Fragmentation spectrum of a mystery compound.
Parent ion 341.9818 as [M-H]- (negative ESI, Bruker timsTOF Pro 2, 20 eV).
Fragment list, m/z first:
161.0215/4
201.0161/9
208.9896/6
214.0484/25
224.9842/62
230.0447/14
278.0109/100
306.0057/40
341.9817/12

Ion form [M-H]-; neutral M computed as 341.9818 + 1.0073 = 342.9891.
Within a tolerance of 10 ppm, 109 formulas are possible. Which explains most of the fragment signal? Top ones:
C9H6ClN7O4S +0.1 ppm, 100%
C9H12Cl2N3O5P -0.3 ppm, 100%
C11H9ClF3NO4S -0.6 ppm, 100%
C7H15Cl2NO8S -1.4 ppm, 100%
Both C11H9ClF3NO4S and C9H6ClN7O4S annotate the same product ions, yet the formula is C11H9ClF3NO4S (-0.6 ppm, RDBE 6).
Working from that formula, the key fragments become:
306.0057 C11H7F3NO4S-, loss of hydrogen chloride (ClH)
278.0109 C10H7F3NO3S-, loss of CHClO
208.9896 C7H4F3O2S-, loss of C4H4ClNO2
These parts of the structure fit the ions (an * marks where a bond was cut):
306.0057 *c1ccc(C(F)(F)F)cc1S(=O)(=O)N1CCC1C(=O)O
208.9896 *c1ccc(C(F)(F)F)cc1S(*)(=O)=O
These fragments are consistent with 1-[2-chloro-5-(trifluoromethyl)benzenesulfonyl]azetidine-2-carboxylic acid, C11H9ClF3NO4S (O=C(O)C1CCN1S(=O)(=O)c1cc(C(F)(F)F)ccc1Cl).
